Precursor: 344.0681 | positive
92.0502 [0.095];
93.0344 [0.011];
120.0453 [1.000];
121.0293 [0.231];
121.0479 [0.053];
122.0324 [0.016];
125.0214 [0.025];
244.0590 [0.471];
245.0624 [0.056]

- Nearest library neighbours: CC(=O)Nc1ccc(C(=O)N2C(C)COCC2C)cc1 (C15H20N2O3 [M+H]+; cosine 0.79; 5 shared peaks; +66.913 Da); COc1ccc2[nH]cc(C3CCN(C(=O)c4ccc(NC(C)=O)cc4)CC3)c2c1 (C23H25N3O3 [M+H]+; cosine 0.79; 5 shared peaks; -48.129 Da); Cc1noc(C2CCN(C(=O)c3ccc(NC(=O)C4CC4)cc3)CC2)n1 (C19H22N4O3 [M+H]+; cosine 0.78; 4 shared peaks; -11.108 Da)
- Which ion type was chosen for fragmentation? [M+H]+
- Mass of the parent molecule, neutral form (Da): 343.0602
- Write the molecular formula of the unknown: C14H12F3N3O2S
- Molecule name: N-(1,3-thiazol-2-yl)-4-(4,4,4-trifluorobutanamido)benzamide
- Resolved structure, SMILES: O=C(CCC(F)(F)F)Nc1ccc(C(=O)Nc2nccs2)cc1
- Instrument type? Bruker timsTOF Pro 2
- Which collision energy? 40 eV
- Collision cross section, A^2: 182.7
